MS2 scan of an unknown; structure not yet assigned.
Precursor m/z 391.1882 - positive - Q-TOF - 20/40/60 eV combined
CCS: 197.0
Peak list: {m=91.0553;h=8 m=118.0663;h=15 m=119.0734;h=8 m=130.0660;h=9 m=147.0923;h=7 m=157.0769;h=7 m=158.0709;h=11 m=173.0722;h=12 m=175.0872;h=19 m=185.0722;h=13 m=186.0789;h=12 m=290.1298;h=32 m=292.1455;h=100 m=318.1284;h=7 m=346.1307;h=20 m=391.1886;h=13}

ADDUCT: [M+H]+
FORMULA: C21H22N6O2
SMILES: CCNC(=O)N1CCc2ccc(NC(=O)c3cn(-c4cccc(C)c4)nn3)cc21
